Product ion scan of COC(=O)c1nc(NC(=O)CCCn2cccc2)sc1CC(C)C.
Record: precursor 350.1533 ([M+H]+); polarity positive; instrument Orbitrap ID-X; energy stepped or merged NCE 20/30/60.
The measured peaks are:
strong (>30%): 215.0850 318.1272 201.0691 136.0756 165.0481
medium (5-30%): 155.0637 183.0587 350.1523
